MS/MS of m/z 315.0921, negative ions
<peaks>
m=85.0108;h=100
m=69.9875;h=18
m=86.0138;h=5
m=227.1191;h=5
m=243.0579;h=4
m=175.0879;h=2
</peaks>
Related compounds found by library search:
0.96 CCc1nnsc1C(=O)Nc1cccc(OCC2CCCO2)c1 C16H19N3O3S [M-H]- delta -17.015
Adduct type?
[M-H]-
What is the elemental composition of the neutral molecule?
C15H16N4O2S
Identify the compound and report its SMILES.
c1(NC(=O)c2snnc2CC)ccc(N2CCCC2=O)cc1
MS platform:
Bruker timsTOF Pro 2
Energy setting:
40 eV
Collision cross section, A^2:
191.1
